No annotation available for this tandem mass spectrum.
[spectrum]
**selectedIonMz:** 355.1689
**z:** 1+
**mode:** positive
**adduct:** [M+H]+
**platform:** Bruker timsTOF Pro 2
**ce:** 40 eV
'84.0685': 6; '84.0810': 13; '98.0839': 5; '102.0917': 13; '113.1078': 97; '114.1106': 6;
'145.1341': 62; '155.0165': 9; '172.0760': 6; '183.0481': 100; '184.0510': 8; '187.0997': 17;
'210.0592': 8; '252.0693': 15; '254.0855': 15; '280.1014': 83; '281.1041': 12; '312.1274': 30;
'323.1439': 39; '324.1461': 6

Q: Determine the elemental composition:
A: C17H26N2O4S
Q: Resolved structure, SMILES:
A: CCS(=O)(=O)c1cccc(CC(=O)N2CCN(CCOC)CC2)c1
Q: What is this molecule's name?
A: 2-[3-(ethanesulfonyl)phenyl]-1-[4-(2-methoxyethyl)piperazin-1-yl]ethan-1-one
